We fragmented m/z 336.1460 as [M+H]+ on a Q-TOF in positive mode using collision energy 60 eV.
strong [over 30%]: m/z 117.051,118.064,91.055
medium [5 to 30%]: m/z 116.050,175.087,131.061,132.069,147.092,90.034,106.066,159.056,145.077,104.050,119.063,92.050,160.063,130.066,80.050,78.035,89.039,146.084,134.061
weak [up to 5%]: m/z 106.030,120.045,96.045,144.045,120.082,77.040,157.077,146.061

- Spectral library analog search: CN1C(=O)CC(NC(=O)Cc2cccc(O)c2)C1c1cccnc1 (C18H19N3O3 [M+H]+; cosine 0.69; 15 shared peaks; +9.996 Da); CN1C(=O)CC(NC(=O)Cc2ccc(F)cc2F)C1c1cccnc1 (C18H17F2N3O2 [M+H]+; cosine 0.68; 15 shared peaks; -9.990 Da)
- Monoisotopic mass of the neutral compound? 335.1382
- Suggest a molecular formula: C18H17N5O2
- Any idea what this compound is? 5-cyano-6-methyl-N-[(2S,3R)-1-methyl-5-oxo-2-(pyridin-3-yl)pyrrolidin-3-yl]pyridine-2-carboxamide
- SMILES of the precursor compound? Cc1nc(C(=O)NC2CC(=O)N(C)C2c2cccnc2)ccc1C#N
